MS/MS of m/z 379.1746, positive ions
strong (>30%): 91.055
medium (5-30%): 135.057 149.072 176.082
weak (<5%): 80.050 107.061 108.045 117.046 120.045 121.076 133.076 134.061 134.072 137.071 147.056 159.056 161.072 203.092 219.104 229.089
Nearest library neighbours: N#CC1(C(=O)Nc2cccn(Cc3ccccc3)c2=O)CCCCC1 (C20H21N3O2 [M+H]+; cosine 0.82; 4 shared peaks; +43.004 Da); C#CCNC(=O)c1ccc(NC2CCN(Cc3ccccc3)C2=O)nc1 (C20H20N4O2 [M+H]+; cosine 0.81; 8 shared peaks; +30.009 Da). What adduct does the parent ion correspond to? [M+H]+. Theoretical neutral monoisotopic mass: 378.1667. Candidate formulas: C19H21F3N4O (+1.5 ppm), C10H28Cl2N8O3 (+3.1 ppm), C17H23FN6OS (+9.3 ppm); 87 CHNOPSFCl formulas within 10 ppm. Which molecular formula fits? C19H21F3N4O. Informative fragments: 91.055 = benzyl/tropylium. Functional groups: tertiary amine, benzene ring, furan, pyrimidine, trifluoromethyl. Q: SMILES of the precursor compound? Cc1oc2nc(CN(CCC(F)(F)F)Cc3ccccc3)nc(N)c2c1C. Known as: 2-{[benzyl(3,3,3-trifluoropropyl)amino]methyl}-5,6-dimethylfuro[2,3-d]pyrimidin-4-amine. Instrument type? Bruker timsTOF Pro 2. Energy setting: 60 eV. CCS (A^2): 185.8.
